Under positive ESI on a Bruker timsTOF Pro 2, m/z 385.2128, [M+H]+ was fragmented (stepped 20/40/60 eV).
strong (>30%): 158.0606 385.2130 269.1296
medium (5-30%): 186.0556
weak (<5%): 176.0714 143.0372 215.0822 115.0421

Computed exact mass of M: 384.2049
Neutral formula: C22H28N2O4
The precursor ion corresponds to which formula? C22H29N2O4+
Fragment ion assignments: 269.1296 C16H17N2O2+; 186.0556 C11H8NO2+; 158.0606 C10H8NO+
Functional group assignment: amide, methoxy, benzene ring, pyridine, piperidine
Please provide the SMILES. C1(COC2CCN(C(=O)c3ccc4cc(OC)ccc4n3)CC2)CCCCO1
